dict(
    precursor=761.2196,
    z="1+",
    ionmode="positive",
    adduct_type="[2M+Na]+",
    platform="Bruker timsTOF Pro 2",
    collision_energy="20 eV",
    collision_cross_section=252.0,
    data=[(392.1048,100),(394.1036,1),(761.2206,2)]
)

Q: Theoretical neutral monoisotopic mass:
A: 369.1147
Q: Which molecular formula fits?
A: C19H19N3O3S
